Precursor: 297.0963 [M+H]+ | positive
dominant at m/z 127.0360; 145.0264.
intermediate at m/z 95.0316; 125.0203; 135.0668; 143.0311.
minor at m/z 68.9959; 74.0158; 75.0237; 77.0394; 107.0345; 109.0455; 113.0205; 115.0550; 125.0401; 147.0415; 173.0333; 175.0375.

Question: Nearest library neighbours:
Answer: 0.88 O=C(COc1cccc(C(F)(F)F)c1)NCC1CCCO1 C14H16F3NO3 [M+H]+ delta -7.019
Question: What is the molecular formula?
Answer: C13H11F3N4O
Question: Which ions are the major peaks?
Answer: 145.0264 C7H4F3+; 135.0668 C6H7N4+; 125.0203 C7H3F2+
Question: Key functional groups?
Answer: nitrile; benzene ring; trifluoromethyl
Question: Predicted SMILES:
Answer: N#Cc1ncn(CCCOc2cccc(C(F)(F)F)c2)n1
Question: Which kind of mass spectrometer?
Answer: Bruker timsTOF Pro 2
Question: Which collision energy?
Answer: 60 eV
Question: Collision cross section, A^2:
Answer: 161.3
